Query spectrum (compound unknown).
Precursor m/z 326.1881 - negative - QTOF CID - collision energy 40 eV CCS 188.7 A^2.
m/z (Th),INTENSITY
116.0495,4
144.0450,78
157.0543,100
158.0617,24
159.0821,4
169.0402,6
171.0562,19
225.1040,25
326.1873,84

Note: [M-H]- assumed; M = 326.1881 + 1.0073 = 327.1954 Da.
With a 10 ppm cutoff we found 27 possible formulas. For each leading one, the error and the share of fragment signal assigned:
C12H25N9S 0.0 ppm, 91%
C19H25N3O2 +2.1 ppm, 100%
C11H29N5O4S +4.1 ppm, 81%
C12H22FN9O +6.9 ppm, 91%
Formula C19H25N3O2 matches the most product ion signal (+2.1 ppm, 9 rings plus double bonds).
Annotated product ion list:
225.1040 C14H13N2O-, loss of C5H11NO
171.0562 C10H7N2O-, loss of C9H17NO
158.0617 C10H8NO-, loss of C9H16N2O
157.0543 C10H7NO-, loss of C9H17N2O
144.0450 C9H6NO-, loss of C10H18N2O
Substructure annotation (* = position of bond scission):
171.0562 *NCc1cc2ccccc2nc1O
158.0617 *Cc1cc2ccccc2nc1O
157.0543 *Cc1cc2ccccc2nc1O
144.0450 *c1cc2ccccc2nc1O
Identified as CC(C)C(=O)N1CCC(NCc2cc3ccccc3nc2O)CC1 (molecular formula C19H25N3O2).
